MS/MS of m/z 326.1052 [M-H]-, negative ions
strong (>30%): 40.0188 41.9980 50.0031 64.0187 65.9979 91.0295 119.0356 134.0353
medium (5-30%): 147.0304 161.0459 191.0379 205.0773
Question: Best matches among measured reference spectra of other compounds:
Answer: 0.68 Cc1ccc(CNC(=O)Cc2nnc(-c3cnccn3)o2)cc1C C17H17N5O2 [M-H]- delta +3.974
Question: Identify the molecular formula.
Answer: C16H14FN5O2
Question: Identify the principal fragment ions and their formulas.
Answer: 134.0353 C6H4N3O-; 119.0356 C5H3N4-; 64.0187 C4H2N-
Question: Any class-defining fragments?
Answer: 41.9980 = cyanate
Question: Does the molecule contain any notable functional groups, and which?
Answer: amide; benzene ring; aryl fluoride
Question: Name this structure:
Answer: N-[1-(4-FLUOROPHENYL)ETHYL]-2-[5-(PYRAZIN-2-YL)-1,3,4-OXADIAZOL-2-YL]ACETAMIDE
Question: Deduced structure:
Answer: CC(NC(=O)Cc1nnc(-c2cnccn2)o1)c1ccc(F)cc1
Question: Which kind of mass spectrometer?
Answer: Orbitrap ID-X
Question: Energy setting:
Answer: NCE 60
